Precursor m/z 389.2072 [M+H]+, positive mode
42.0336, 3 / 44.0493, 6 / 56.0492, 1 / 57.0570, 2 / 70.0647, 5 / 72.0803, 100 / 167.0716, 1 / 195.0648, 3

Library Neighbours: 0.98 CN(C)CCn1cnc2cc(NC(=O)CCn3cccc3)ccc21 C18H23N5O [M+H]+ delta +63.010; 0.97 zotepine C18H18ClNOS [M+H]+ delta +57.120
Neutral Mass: 388.1998
Formula: C21H28N2O5
Precursor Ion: C21H29N2O5+
Fragments: 72.0803 C4H10N+; 70.0647 C4H8N+; 44.0493 C2H6N+
Rdbe: 9
Groups: amide, methoxy, tertiary amine, benzene ring
Smiles: COc1cc(C(=O)NCc2ccc(OCCN(C)C)cc2)cc(OC)c1OC
Name: trimethobenzamide
Instrument: Orbitrap ID-X
Collision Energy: NCE 60
